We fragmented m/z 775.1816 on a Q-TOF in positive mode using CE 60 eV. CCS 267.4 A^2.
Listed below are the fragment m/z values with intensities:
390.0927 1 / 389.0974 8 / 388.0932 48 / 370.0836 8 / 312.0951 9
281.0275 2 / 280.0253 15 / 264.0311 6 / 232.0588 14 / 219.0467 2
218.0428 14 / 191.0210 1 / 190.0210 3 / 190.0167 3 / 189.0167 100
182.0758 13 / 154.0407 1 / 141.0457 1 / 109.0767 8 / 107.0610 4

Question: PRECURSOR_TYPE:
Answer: [2M+H]+
Question: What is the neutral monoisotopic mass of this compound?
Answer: 387.0864
Question: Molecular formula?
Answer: C16H16F3N3O3S
Question: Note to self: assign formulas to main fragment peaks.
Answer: 312.0951 C14H13F3N3O2+
Question: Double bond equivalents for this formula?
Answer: 9
Question: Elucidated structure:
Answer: Cn1cc(C2CS(=O)CCN2C(=O)c2ccc(OC(F)(F)F)cc2)cn1
